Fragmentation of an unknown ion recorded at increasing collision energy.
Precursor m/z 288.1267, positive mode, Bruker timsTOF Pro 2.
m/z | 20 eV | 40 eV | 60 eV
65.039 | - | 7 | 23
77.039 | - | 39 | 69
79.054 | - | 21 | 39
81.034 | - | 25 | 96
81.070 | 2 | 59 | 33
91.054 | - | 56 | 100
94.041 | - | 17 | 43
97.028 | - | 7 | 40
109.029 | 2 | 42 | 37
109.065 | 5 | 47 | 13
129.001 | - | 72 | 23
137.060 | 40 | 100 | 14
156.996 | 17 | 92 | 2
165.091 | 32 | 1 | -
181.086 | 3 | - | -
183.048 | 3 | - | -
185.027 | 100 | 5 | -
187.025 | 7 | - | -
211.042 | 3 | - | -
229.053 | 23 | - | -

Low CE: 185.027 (C8H9O3S+) most intense. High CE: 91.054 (C7H7+) most intense.
Adduct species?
[M+H]+
Which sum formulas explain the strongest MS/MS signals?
229.053 C10H13O4S+; 185.027 C8H9O3S+; 165.091 C10H13O2+; 137.060 C8H9O2+; 109.065 C7H9O+; 91.054 C7H7+; 77.039 C6H5+
Give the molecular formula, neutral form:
C13H21NO4S
SMILES:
CCOc1ccc(OCC)c(S(=O)(=O)NC(C)C)c1
